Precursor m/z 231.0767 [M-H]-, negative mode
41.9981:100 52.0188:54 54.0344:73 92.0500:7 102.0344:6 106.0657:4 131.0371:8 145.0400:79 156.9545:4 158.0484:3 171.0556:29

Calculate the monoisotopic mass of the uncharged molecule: 232.0848. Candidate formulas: C7H12F4N2O2 (+2.1 ppm), C10H14F2N2S (-2.6 ppm), C12H12N2O3 (-3.5 ppm); 8 CHNOPSFCl formulas within 5 ppm. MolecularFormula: C12H12N2O3. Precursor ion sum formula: C12H11N2O3-. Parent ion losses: C2H4O2 (acetic acid) to 171.0556. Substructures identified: carboxylic acid, benzene ring, pyrimidine. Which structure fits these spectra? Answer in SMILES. Cn1c(CCC(=O)O)nc(=O)c2ccccc21. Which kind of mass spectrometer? Orbitrap ID-X. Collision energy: NCE 60.
